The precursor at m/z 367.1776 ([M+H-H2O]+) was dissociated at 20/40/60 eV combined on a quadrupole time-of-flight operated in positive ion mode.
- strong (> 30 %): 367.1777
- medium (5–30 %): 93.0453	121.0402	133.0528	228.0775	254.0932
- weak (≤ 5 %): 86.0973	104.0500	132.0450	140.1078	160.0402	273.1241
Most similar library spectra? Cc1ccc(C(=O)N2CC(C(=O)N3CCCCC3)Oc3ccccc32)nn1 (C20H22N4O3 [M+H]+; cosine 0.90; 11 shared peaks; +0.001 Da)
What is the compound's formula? C20H24N4O4
Which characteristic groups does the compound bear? amide, benzene ring, morpholine, pyrazole
Which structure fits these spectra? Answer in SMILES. N(C(=O)c1ccccc1OC1CCC1)c1ccn(CC(=O)N2CCOCC2)n1
Compound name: 2-cyclobutoxy-N-{1-[2-(morpholin-4-yl)-2-oxoethyl]-1H-pyrazol-3-yl}benzamide
